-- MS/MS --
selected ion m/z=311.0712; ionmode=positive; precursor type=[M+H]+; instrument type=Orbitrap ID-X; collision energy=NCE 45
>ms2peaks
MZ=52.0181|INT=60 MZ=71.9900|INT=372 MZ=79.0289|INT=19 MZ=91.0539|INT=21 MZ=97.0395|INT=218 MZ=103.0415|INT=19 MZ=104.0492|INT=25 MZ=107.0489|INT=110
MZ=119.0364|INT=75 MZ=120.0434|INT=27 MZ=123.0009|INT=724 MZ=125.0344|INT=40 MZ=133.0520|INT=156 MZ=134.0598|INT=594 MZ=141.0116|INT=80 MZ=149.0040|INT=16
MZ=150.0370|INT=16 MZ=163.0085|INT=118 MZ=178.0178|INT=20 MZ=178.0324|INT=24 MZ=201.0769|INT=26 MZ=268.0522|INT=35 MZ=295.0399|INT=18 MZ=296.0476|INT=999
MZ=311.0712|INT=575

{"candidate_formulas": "C14H16ClN2O2P (+0.4 ppm), C14H10N6OS (+0.8 ppm), C8H17F3N2O3S2 (+2.1 ppm), C8H13Cl2FN8 (+4.8 ppm); 38 CHNOPSFCl formulas within 5 ppm", "formula": "C14H10N6OS", "fragments": "296.0476 C13H8N6OS+, 107.0489 C7H7O+", "smiles": "n12nc(-c3cnccn3)sc1nnc2-c1ccccc1OC"}
